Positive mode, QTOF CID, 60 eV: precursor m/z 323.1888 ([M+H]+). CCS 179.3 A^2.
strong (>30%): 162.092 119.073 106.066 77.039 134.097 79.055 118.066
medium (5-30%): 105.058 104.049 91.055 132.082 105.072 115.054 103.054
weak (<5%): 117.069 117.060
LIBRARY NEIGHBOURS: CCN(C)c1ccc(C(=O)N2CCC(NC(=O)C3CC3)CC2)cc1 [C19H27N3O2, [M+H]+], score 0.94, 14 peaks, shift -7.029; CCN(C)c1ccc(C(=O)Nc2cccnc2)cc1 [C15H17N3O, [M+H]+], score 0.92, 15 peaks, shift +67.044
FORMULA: C19H22N4O
DIAGNOSTIC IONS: 77.039 = phenyl
SMILES: CCN(C)c1ccc(C(=O)N(CCC#N)Cc2ccccn2)cc1
